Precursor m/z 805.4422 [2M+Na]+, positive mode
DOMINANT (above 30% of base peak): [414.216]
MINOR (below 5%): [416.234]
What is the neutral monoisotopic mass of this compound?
391.2260
Q: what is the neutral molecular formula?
C24H29N3O2
RDB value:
12
Which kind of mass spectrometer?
Bruker timsTOF Pro 2
Collision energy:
stepped 20/40/60 eV
Collision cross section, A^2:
285.8
